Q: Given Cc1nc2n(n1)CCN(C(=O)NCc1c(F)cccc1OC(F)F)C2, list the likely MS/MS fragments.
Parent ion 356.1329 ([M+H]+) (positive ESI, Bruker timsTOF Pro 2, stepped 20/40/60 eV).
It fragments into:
83.0613   3, 109.0453   6, 124.0511   7, 125.0403   13, 127.0359   32, 137.0828   7, 139.0985   10, 152.0512   12, 165.0778   19, 175.0372   29, 185.0840   3, 356.1338   100
